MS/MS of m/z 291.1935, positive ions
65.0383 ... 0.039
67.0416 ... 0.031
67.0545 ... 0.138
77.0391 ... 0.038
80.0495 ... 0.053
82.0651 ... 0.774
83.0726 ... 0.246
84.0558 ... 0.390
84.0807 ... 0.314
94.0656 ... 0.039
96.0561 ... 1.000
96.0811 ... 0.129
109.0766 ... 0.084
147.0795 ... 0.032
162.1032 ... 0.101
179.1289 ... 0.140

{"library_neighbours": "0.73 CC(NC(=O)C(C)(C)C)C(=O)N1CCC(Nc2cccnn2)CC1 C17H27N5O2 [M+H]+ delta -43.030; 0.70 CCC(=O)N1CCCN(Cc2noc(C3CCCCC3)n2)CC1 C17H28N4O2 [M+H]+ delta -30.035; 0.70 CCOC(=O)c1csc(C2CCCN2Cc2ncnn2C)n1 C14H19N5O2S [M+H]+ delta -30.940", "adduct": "[M+H]+", "neutral_mass": "290.1855", "formula": "C14H22N6O", "fragments": "179.1289 C9H15N4+, 96.0811 C6H10N+, 96.0561 C4H6N3+, 84.0807 C5H10N+, 84.0558 C3H6N3+, 83.0726 C5H9N+, 82.0651 C5H8N+, 67.0545 C5H7+", "smiles": "Cc1n[nH]c(CNC2(c3noc(C(C)C)n3)CCCC2)n1", "instrument": "Bruker timsTOF Pro 2", "collision_energy": "60 eV", "ccs": "173.4"}
